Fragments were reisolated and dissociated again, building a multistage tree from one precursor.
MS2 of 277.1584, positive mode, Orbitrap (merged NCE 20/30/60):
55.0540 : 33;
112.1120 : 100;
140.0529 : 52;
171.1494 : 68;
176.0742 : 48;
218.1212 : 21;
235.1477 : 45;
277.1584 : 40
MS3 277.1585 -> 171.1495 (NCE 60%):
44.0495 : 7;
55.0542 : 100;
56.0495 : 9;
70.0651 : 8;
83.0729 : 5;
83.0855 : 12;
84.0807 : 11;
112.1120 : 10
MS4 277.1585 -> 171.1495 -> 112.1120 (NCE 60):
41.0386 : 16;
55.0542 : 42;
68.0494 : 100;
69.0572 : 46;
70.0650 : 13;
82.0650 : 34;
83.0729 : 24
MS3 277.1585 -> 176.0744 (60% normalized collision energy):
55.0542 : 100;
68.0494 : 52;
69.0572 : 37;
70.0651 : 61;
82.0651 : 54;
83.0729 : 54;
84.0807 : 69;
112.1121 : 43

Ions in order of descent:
C12H25N2O3S+ -(C3H6O2S)-> C9H19N2O+ -(C2H5NO)-> C7H14N+
C12H25N2O3S+ -(C5H11NO)-> C7H14NO2S+
How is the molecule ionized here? [M+H]+
Formula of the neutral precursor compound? C12H24N2O3S
Resolved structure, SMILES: CCC1CN(S(=O)(=O)C(C)C)CCC1NC(C)=O
